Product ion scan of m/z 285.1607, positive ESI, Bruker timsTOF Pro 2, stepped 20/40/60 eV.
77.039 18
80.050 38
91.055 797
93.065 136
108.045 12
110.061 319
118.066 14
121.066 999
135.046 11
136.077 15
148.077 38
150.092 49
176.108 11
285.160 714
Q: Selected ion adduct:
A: [M+H]+
Q: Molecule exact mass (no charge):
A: 284.1525
Q: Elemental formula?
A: C17H20N2O2
Q: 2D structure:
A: COc1ccccc1CNC1CCOC1c1cccnc1
Q: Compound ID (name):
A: (2R,3S)-N-[(2-methoxyphenyl)methyl]-2-(pyridin-3-yl)oxolan-3-amine
